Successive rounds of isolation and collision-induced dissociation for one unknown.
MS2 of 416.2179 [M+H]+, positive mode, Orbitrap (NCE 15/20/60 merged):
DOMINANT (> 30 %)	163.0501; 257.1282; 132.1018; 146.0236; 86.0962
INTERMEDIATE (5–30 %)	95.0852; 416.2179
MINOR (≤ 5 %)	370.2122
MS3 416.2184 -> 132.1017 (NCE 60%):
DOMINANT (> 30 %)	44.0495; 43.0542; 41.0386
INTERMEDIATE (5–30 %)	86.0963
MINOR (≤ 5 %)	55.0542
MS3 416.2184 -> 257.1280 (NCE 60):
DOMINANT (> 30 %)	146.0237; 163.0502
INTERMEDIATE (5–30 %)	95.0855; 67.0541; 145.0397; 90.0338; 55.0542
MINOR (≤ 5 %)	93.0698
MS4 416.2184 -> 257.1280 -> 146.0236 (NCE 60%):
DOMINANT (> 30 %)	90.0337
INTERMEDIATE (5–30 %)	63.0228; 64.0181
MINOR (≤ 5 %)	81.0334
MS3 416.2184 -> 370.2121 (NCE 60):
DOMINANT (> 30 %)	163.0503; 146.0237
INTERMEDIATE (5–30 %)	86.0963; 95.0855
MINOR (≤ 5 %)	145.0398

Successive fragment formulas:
C22H30N3O5+ -(C16H16N2O3)-> C6H14NO2+
C22H30N3O5+ -(C7H13NO3)-> C15H17N2O2+ -(C7H13N)-> C8H4NO2+
C22H30N3O5+ -(CH2O2)-> C21H28N3O3+
Formula: C22H29N3O5
Smiles: CC(C)CC(NC(=O)C1CCC(Cn2c(=O)[nH]c3ccccc3c2=O)CC1)C(=O)O
